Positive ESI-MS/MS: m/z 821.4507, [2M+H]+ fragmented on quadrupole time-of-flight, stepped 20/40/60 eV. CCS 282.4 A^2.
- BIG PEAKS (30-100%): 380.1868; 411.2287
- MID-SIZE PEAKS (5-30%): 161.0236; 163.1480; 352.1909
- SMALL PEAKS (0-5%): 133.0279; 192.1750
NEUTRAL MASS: 410.2206
PRECURSOR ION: C48H61N4O8+
FRAGMENTS: 411.2287 C24H31N2O4+, 380.1868 C23H26NO4+, 352.1909 C22H26NO3+, 163.1480 C12H19+, 161.0236 C9H5O3+
FORMULA: C24H30N2O4
RDBE: 11
GROUPS: lactone; amide; benzene ring
SMILES: CNC(=O)CN(CC12CC3CC(CC(C)(C3)C1)C2)C(=O)c1cccc2c1OC(=O)C2
NAME: N-methyl-2-{N-[(3-methyladamantan-1-yl)methyl]-1-(2-oxo-2,3-dihydro-1-benzofuran-7-yl)formamido}acetamide
